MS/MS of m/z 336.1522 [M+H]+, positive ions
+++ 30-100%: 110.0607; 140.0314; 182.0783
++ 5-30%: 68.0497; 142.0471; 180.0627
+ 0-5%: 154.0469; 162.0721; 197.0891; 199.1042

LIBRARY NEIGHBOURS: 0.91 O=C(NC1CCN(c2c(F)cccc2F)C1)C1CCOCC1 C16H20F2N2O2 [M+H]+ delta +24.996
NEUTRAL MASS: 335.1445
FORMULA: C17H19F2N3O2
FRAGMENTS: 182.0783 C10H10F2N+, 140.0314 C7H4F2N+, 68.0497 C4H6N+
SMILES: Cc1noc(C)c1CC(=O)NC1CCN(c2ccc(F)cc2F)C1
NAME: N-[1-(2,4-difluorophenyl)pyrrolidin-3-yl]-2-(3,5-dimethyl-1,2-oxazol-4-yl)acetamide
INSTRUMENT: Bruker timsTOF Pro 2
COLLISION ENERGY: 40 eV
CCS: 179.1
